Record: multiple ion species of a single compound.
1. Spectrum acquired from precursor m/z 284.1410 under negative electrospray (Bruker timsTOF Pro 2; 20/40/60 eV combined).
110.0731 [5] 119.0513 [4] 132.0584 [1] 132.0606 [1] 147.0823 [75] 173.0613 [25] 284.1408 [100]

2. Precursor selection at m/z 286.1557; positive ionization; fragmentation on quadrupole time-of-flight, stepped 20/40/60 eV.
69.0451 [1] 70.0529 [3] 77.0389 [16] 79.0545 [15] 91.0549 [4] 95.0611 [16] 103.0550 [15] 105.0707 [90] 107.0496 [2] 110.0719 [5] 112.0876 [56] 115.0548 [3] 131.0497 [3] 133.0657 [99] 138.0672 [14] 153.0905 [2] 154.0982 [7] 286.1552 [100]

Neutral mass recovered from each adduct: 285.1483 from 284.1410 as [M-H]-, 285.1484 from 286.1557 as [M+H]+.
FORMULA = C16H19N3O2
FRAGMENTS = from the [M+H]+ precursor, 133.0657 C9H9O+, 112.0876 C5H10N3+, 105.0707 C8H9+, 95.0611 C5H7N2+, 77.0389 C6H5+
SMILES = Cc1n[nH]c(C)c1NC(=O)CC1CCOc2ccccc21
